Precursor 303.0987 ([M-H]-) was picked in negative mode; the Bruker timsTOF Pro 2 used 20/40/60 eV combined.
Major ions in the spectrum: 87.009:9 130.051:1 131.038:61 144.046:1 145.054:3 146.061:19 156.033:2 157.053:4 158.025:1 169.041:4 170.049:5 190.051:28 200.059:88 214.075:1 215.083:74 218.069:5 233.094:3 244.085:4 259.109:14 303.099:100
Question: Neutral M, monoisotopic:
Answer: 304.1059
Question: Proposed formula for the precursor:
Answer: C15H15N2O5-
Question: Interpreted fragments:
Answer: 259.109 C14H15N2O3-; 215.083 C12H11N2O2-; 200.059 C11H8N2O2-; 146.061 C9H8NO-; 131.038 C8H5NO-
Question: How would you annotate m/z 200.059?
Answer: C11H8N2O2-
Question: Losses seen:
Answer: CO2 (carbon dioxide) to 259.109
Question: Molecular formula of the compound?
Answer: C15H16N2O5
Question: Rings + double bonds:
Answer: 9
Question: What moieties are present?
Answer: carboxylic acid; amide; methoxy; benzene ring; indole; morpholine
Question: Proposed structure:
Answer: COc1ccc2[nH]c(C(=O)N3CCOC(C(=O)O)C3)cc2c1
